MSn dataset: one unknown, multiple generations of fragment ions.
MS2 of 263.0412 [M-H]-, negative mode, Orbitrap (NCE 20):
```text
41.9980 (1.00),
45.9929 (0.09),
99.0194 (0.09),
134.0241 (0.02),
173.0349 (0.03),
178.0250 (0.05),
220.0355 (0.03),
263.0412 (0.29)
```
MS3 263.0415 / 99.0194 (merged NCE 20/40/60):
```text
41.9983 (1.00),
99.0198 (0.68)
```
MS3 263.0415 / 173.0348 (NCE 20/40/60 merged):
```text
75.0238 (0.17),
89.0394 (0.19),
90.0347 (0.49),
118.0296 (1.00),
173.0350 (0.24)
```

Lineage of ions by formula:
C10H7N4O5-, minus C7H4N2O3 gives C3H3N2O2-
C10H7N4O5-, minus CH2N2O3 gives C9H5N2O2-
Formula: C10H8N4O5
Smiles: O=C1CN(N=CC=Cc2ccc([N+](=O)[O-])o2)C(=O)N1
Name: Furagin
